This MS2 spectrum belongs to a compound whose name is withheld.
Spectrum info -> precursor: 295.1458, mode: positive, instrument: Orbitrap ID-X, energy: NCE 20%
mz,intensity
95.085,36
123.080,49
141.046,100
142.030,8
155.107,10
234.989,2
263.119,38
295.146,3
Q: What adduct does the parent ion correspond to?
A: [M+H]+
Q: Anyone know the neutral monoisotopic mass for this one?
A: 294.1380
Q: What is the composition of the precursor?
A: C15H20FN2O3+
Q: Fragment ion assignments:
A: 263.119 C14H16FN2O2+, 155.107 C9H15O2+, 141.046 C6H6FN2O+, 123.080 C8H11O+, 95.085 C7H11+
Q: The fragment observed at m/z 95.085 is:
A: C7H11+
Q: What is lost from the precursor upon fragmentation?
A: CH4O (methanol) to 263.119
Q: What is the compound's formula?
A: C15H19FN2O3
Q: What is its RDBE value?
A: 7
Q: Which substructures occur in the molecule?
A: ester, amide, methoxy, pyridine, aryl fluoride
Q: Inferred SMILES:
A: COC(=O)C1CCCCC1(C)NC(=O)c1ccc(F)cn1
